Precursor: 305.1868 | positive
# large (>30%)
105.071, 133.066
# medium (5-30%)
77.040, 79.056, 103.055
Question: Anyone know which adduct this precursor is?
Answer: [M+H]+
Question: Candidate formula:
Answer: C17H24N2O3
Question: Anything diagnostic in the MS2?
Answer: 77.040 = phenyl
Question: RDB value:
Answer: 7
Question: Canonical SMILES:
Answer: Cc1cc(C)cc(C(=O)NCC(=O)NC2(C)CCOCC2)c1
Question: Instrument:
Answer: Bruker timsTOF Pro 2
Question: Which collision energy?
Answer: 60 eV
Question: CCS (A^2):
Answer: 182.5
